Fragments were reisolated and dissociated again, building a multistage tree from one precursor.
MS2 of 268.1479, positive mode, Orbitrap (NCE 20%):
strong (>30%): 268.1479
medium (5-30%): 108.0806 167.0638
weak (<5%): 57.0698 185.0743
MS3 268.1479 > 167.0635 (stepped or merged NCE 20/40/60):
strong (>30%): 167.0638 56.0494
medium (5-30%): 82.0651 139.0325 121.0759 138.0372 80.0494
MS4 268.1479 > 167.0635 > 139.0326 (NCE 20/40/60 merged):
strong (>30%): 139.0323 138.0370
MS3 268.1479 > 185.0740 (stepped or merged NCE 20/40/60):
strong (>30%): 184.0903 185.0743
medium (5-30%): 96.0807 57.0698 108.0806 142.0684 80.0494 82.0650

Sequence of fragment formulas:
C13H22N3OS+ -(C5H11NO)-> C8H11N2S+ -(C2H4)-> C6H7N2S+
C13H22N3OS+ -(C5H9N)-> C8H13N2OS+
Q: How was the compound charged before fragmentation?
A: [M+H]+
Q: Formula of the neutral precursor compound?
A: C13H21N3OS
Q: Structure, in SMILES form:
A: CC(C)(C)C(=O)Nc1ncc(C2CCNCC2)s1
